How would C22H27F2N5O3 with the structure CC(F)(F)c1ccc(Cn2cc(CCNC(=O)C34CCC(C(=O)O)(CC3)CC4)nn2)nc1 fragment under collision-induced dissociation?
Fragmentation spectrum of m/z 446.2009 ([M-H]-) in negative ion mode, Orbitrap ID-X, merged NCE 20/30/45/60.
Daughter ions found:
# HIGH (over 30%)
169.077 189.083 196.097 406.188 426.195 446.201
# MID (5 to 30%)
378.179
